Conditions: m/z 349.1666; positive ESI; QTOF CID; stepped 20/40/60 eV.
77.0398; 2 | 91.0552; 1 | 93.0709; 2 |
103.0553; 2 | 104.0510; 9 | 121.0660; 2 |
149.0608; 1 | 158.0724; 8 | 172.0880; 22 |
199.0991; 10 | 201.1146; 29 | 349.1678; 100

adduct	[M+H]+
formula	C20H20N4O2
fragments	201.1146 C11H13N4+, 199.0991 C11H11N4+, 172.0880 C10H10N3+, 158.0724 C9H8N3+, 104.0510 C7H6N+
smiles	Cc1ccccc1C(C(=O)O)N1CCn2c(nnc2-c2ccccc2)C1
